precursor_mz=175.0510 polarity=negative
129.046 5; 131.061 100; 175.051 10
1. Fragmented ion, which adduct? [M-H]-
2. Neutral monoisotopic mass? 176.0586
3. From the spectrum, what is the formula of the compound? C9H8N2O2
4. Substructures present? carboxylic acid; pyridine
5. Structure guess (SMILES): C(C(=O)O)c1c[nH]c2cnccc12
6. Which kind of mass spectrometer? Orbitrap ID-X
7. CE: 15% (normalized)
